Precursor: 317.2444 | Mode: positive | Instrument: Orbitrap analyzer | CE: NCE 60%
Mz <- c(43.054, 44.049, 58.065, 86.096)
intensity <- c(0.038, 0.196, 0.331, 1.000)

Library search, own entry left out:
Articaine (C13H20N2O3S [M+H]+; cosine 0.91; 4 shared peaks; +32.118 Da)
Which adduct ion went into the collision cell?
[M+H]+
Candidate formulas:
C17H28N6 (-1.3 ppm), C19H31F3 (-2.1 ppm), C16H32N2O4 (+2.9 ppm), C14H29FN6O (-4.9 ppm)
Determine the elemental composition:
C17H28N6
Label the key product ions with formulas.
86.096 C5H12N+; 58.065 C3H8N+; 44.049 C2H6N+; 43.054 C3H7+
Molecular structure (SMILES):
CCCN(C)Cc1nc2nc(C)cc(N3CCCCCC3)n2n1
Record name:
{[7-(AZEPAN-1-YL)-5-METHYL-[1,2,4]TRIAZOLO[1,5-A]PYRIMIDIN-2-YL]METHYL}(METHYL)PROPYLAMINE
